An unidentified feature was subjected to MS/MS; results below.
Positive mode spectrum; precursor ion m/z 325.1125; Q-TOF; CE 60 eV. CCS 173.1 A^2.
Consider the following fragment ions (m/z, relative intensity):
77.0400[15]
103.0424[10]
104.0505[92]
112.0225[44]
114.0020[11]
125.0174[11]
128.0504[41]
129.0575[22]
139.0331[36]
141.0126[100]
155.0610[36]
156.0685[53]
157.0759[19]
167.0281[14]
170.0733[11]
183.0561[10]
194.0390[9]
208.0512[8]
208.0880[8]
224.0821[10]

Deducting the [M+H]+ adduct from the precursor gives 325.1125 - 1.0073 = 324.1052 Da.
Candidate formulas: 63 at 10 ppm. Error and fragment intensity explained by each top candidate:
C14H17FN4O2S -1.2 ppm, 95%
C9H18ClFN8S +1.4 ppm, 89%
C17H16N4OS +2.3 ppm, 97%
C15H21N2O2PS -2.8 ppm, 97%
C16H21ClN2OS -3.4 ppm, 92%
Rather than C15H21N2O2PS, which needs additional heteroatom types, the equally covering C17H16N4OS is selected (+2.3 ppm, RDBE 12).
Proposed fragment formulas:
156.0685 C10H8N2+, loss of C7H9N2OS
155.0610 C10H7N2+, loss of C7H10N2OS
141.0126 C5H5N2OS+, loss of C12H12N2
139.0331 C6H7N2S+, loss of C11H10N2O
112.0225 C5H6NS+, loss of C12H11N3O
Putative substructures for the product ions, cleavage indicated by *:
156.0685 *c1cnc(-c2ccccc2)nc1
155.0610 *c1cnc(-c2ccccc2)nc1
141.0126 *C(=O)N(*)c1nc(C)cs1
139.0331 *N(CC)c1nc(C)cs1
Output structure CCN(C(=O)c1cnc(-c2ccccc2)nc1)c1nc(C)cs1, formula C17H16N4OS.
